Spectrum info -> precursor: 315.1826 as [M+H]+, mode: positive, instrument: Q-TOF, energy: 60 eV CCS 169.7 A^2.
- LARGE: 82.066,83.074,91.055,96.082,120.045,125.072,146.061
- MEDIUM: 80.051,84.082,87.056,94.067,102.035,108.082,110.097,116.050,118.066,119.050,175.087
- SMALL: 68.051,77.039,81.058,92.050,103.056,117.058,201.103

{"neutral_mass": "314.1743", "formula": "C17H22N4O2", "smiles": "N#Cc1ccccc1OCCN1CCC(N2CCNC2=O)CC1"}
